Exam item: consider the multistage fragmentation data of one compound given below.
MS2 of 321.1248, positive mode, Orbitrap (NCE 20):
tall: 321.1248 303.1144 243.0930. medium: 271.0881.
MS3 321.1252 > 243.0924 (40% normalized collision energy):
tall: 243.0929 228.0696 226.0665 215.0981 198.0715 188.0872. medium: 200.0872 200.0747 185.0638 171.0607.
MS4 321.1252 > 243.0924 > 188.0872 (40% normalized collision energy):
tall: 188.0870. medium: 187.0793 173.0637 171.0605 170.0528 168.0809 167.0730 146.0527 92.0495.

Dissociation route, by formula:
C16H18FN2O4+ -(C2H6O3)-> C14H12FN2O+ -(C2HNO)-> C12H11FN+
- Adduct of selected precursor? [M+H]+
- Deduce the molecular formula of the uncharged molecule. C16H17FN2O4
- State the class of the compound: Benzene and substituted derivatives / Halobenzenes
- Give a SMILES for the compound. COC(=O)C1C(c2cccc(F)c2)c2c([nH][nH]c2=O)CC1(C)O
